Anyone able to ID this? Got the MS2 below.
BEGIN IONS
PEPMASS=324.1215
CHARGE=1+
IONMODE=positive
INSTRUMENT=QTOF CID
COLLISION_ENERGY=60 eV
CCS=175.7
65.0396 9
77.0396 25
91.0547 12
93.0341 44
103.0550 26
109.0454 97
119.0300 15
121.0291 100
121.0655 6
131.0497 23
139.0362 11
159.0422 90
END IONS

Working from [M+H]+: M = 324.1215 - 1.0073 = 323.1142 Da.
Elemental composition C17H16F3NO2 (+2.8 ppm, RDBE 9), picked from 53 formulas within 10 ppm.
Taking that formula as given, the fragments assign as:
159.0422 C8H6F3+, loss of C9H11NO2
131.0497 C9H7O+, loss of C8H10F3NO
121.0291 C7H5O2+, loss of C10H12F3N
91.0547 C7H7+, loss of C10H10F3NO2; benzyl/tropylium
Matched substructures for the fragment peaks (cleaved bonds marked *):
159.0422 *Cc1ccc(C(F)(F)F)cc1
121.0291 *Oc1ccccc1C(*)=O
91.0547 *Cc1ccc(*)cc1
Result: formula C17H16F3NO2, SMILES CCOc1ccccc1C(=O)NCc1ccc(C(F)(F)F)cc1
